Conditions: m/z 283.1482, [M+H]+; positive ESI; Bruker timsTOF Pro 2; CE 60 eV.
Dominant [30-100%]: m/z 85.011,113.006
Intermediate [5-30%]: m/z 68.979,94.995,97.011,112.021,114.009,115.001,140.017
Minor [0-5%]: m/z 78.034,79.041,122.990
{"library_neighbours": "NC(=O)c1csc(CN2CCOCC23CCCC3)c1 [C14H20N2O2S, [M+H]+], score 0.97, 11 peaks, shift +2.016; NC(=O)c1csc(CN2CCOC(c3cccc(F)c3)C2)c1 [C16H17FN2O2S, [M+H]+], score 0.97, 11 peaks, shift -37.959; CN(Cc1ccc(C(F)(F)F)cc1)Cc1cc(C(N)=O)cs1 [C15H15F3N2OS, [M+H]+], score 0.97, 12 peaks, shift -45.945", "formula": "C14H22N2O2S", "fragments": "140.017 C6H6NOS+; 113.006 C5H5OS+; 97.011 C5H5S+; 94.995 C5H3S+; 85.011 C4H5S+", "rdbe": "5", "smiles": "COC1CCCCCC1NCc1cc(C(N)=O)cs1", "name": "5-{[(2-methoxycycloheptyl)amino]methyl}thiophene-3-carboxamide"}
